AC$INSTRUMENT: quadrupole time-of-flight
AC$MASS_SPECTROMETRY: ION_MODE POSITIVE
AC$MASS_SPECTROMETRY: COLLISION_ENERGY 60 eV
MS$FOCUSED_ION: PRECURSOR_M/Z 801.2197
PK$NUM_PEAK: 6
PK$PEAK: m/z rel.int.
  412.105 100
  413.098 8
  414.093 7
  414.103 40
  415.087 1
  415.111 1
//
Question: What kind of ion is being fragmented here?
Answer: [2M+Na]+
Question: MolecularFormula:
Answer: C19H20ClN3O4
